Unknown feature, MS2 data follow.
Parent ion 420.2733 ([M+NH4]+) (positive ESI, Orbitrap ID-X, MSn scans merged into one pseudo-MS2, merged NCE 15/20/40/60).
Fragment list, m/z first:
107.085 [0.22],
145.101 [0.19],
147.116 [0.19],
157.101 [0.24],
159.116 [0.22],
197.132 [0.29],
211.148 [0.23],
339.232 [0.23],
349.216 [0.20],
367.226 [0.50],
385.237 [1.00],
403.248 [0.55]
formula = C24H34O5
name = dehydrocholic acid
smiles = CC(CCC(=O)O)C1CCC2C3C(=O)CC4CC(=O)CCC4(C)C3CC(=O)C12C
